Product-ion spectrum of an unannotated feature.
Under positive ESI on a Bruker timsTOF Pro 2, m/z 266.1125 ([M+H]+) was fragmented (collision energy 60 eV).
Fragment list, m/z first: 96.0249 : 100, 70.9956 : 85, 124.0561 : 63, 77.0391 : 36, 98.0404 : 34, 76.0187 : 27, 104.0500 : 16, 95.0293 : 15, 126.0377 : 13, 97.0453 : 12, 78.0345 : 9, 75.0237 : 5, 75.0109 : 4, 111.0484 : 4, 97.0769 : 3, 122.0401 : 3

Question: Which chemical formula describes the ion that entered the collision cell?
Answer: C13H17FN3S+
Question: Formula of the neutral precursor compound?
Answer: C13H16FN3S
Question: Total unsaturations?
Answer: 7
Question: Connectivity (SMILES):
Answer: CCc1nc(CNC(C)c2cncc(F)c2)cs1
